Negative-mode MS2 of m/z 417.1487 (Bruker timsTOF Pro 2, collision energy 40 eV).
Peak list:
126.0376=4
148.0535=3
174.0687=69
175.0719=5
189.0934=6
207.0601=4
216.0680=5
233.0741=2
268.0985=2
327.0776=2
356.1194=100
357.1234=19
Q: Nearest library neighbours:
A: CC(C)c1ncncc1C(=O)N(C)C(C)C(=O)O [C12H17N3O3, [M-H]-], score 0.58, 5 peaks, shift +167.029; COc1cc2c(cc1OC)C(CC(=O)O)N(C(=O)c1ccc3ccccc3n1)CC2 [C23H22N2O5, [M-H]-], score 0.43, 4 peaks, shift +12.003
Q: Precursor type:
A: [M+HCOO]-
Q: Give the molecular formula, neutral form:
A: C20H24N2O3S
Q: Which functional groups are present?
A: amide; methoxy; benzene ring; thiazole
Q: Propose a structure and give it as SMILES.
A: COc1ccc2c(c1)C1(CCO2)CC1C(=O)NCc1nc(C(C)C)cs1
